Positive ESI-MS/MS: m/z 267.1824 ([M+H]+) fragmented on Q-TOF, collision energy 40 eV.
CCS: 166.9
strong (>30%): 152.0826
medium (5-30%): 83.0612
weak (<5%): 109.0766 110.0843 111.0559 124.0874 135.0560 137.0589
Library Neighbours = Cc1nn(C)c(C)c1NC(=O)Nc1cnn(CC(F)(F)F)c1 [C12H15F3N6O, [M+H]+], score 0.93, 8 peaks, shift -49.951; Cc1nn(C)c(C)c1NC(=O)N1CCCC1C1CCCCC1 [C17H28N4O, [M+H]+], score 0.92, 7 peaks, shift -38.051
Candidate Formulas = C10H23FN4O3 (-1.1 ppm), C11H27N2O3P (-3.0 ppm), C13H22N4O2 (+3.2 ppm), C8H23ClN8 (+6.4 ppm), C10H26N4O2S (-9.5 ppm); 7 CHNOPSFCl formulas within 10 ppm
Formula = C13H22N4O2
Rdbe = 5
Smiles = c1(C)nn(C)c(C)c1NC(=O)N1CCCOC(C)C1
